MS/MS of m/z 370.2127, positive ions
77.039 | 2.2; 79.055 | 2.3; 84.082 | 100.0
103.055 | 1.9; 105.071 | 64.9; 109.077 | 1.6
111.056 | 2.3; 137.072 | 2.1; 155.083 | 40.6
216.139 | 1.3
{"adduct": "[M+H]+", "candidate_formulas": "C21H27N3O3 (+0.5 ppm), C21H30ClF2N (+5.3 ppm), C14H32FN5OS2 (+5.9 ppm), C13H32ClN7OS (-6.3 ppm), C16H33FNO5P (-7.1 ppm); 44 CHNOPSFCl formulas within 10 ppm", "formula": "C21H27N3O3", "precursor_ion": "C21H28N3O3+", "fragments": "155.083 C7H11N2O2+, 105.071 C8H9+, 84.082 C5H10N+", "diagnostic_ions": "84.082 = tetrahydropyridinium (piperidine type); 77.039 = phenyl", "smiles": "CC(C(=O)N1CCCCC1c1nnc(C2CCOCC2)o1)c1ccccc1", "instrument": "Bruker timsTOF Pro 2", "collision_energy": "40 eV", "ccs": "193.8"}
